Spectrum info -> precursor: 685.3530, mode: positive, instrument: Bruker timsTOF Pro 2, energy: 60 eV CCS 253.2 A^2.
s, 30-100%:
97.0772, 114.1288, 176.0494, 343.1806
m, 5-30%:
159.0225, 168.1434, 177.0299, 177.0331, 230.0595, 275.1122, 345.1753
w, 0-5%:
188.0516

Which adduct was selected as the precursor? [2M+H]+. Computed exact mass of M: 342.1726. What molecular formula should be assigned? C15H26N4O3S. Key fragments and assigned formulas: 230.0595 C8H12N3O3S+, 177.0331 C5H9N2O3S+, 159.0225 C5H7N2O2S+, 114.1288 C7H16N+, 97.0772 C5H9N2+. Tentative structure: CCN(C(=O)CCNS(=O)(=O)c1cn(C)c(C)n1)C1CCCC1.
